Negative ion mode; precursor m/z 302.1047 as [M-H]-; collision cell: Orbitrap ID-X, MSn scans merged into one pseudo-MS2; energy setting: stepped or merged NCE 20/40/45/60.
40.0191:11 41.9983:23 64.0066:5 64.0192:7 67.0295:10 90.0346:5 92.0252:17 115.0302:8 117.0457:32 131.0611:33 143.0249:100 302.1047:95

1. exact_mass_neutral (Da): 303.1120
2. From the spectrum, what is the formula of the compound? C17H13N5O
3. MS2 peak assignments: 143.0249 C8H3N2O-; 117.0457 C7H5N2-; 41.9983 CNO-
4. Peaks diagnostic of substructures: 41.9983 = cyanate
5. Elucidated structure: N#Cc1cccc(NC(=O)c2cc(C3CC3)n3nccc3n2)c1
6. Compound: N-(3-CYANOPHENYL)-7-CYCLOPROPYLPYRAZOLO[1,5-A]PYRIMIDINE-5-CARBOXAMIDE
